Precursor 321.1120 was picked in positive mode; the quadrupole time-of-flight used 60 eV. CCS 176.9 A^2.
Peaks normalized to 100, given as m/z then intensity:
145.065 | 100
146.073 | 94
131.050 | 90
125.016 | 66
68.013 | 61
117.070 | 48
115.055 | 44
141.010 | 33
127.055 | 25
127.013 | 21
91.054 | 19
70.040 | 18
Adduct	[M+H]+
Neutral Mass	320.1040
Diagnostic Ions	125.016 = chlorobenzyl; 91.054 = benzyl/tropylium
Formula	C15H17ClN4O2
Rdbe	9
Groups	amide, benzene ring, aryl chloride
Smiles	O=C(NC1CCCOc2c(Cl)cccc21)c1cnnn1CC
